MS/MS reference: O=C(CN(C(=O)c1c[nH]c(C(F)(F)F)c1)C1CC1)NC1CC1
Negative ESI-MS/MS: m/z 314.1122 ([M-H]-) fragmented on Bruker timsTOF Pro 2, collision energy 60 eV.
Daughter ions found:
74.0039, Intensität 0.08
114.0159, Intensität 0.12
115.0307, Intensität 0.10
119.0246, Intensität 0.10
133.0147, Intensität 1.00
134.0420, Intensität 0.07
138.0442, Intensität 0.06
139.0507, Intensität 0.07
143.0248, Intensität 0.09
159.0186, Intensität 0.10
161.0110, Intensität 0.09
214.0635, Intensität 0.07
CCS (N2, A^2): 170.0
